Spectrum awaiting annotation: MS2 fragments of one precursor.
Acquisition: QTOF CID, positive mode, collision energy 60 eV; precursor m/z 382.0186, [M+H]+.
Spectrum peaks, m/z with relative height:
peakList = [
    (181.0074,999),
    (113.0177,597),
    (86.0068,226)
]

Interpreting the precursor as [M+H]+ gives M = 382.0186 - 1.0073, i.e. 381.0113 Da.
Mass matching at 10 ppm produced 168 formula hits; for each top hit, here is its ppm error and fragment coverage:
C9H13Cl2N9S2 +0.2 ppm, 100%
C15H4F5N5S +1.5 ppm, 100%
C16H13Cl2N3O2S +2.0 ppm, 100%
Fragment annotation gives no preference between C16H13Cl2N3O2S and C9H13Cl2N9S2; C16H13Cl2N3O2S is the formula (+2.0 ppm, RDBE 11).
Explaining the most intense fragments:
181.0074 C7H5N2O2S+, loss of C9H9Cl2N
113.0177 C4H5N2S+, loss of C12H9Cl2NO2
Rough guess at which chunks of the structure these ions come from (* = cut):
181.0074 *C(=O)c1cnc2n(c1=O)CCS2
Spectrum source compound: c12c(Cl)cc(Cl)cc1CN(C(=O)c1cnc3n(c1=O)CCS3)CC2, C16H13Cl2N3O2S.
